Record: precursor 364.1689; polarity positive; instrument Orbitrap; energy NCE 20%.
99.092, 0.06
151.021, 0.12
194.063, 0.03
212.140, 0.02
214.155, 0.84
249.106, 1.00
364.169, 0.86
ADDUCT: [M+H]+
FORMULA: C18H25N3O3S
GROUPS: amide, tertiary amine, piperazine, morpholine, thiophene
SMILES: O=C(CN1CCN(C(=O)C2CC2c2ccsc2)CC1)N1CCOCC1
NAME: rac-1-(morpholin-4-yl)-2-{4-[(1R,2R)-2-(thiophen-3-yl)cyclopropanecarbonyl]piperazin-1-yl}ethan-1-one
